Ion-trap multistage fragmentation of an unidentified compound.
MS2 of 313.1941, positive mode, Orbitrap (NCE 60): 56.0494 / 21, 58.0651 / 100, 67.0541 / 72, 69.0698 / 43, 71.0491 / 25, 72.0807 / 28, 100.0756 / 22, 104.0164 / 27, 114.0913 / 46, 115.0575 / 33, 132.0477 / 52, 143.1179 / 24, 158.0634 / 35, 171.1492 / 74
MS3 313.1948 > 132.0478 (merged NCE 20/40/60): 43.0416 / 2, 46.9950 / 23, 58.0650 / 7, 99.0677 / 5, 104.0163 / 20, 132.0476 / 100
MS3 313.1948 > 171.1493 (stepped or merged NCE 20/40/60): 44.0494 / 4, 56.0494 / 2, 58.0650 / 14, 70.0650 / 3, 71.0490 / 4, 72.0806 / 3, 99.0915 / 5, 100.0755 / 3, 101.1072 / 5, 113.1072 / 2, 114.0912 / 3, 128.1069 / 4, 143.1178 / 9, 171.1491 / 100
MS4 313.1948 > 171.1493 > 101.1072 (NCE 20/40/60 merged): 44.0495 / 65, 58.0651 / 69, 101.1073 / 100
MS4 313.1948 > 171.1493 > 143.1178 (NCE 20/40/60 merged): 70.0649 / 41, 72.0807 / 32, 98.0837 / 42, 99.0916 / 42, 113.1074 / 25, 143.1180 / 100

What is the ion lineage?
C16H29N2O2S+ -(C11H19NO)-> C5H10NOS+
C16H29N2O2S+ -(C7H10OS)-> C9H19N2O+ -(C4H6O)-> C5H13N2+
C16H29N2O2S+ -(C7H10OS)-> C9H19N2O+ -(C2H4)-> C7H15N2O+
{"adduct": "[M+H]+", "formula": "C16H28N2O2S", "smiles": "C1OCCC1N1CCCN(C(=O)CSC2CCCC2)CC1"}
